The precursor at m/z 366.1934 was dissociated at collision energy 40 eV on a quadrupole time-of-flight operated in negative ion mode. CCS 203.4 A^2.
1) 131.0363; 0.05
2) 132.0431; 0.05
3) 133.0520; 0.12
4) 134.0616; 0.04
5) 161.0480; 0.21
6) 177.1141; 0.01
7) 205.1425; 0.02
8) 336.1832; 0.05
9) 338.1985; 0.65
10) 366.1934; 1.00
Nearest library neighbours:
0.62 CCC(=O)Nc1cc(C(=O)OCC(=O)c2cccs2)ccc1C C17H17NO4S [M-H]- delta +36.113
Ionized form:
[M-H]-
What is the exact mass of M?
367.2008
Deduce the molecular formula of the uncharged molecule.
C20H25N5O2
What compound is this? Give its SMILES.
O=C1COc2ccc(CN3CCC(c4nnc5n4CCCC5)CC3)cc2N1
